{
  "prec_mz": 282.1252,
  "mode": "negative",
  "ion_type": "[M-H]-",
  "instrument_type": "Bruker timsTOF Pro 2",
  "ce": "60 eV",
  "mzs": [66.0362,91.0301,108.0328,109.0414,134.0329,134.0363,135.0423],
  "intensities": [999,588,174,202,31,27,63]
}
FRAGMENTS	109.0414 C5H5N2O-, 91.0301 C5H3N2-, 66.0362 C4H4N-
FORMULA	C16H17N3O2
GROUPS	amide, benzene ring
SMILES	NC(=O)c1cc(C(=O)NC2CCCc3ccccc32)c[nH]1
